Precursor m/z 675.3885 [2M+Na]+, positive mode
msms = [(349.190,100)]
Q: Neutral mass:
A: 326.1994
Q: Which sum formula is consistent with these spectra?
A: C20H26N2O2
Q: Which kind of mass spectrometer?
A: Bruker timsTOF Pro 2
Q: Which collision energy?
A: 40 eV
Q: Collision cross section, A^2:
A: 254.8
